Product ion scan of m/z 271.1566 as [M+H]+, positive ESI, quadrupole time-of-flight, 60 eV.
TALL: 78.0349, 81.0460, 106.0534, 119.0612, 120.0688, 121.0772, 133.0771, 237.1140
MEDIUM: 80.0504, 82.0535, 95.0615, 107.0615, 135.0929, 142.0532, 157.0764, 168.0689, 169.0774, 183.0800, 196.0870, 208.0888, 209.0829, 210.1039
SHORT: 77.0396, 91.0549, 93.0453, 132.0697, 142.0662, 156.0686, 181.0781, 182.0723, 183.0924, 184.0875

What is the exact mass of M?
270.1481
Give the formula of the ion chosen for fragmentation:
C15H19N4O+
Ion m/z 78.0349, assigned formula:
C5H4N+
The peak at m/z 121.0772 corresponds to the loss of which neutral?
C8H10N2O
What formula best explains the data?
C15H18N4O
What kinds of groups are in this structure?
amide, pyridine, imidazole
Proposed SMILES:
CN(CC1CCn2ccnc2C1)C(=O)c1ccccn1
Compound:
N-({5H,6H,7H,8H-imidazo[1,2-a]pyridin-7-yl}methyl)-N-methylpyridine-2-carboxamide
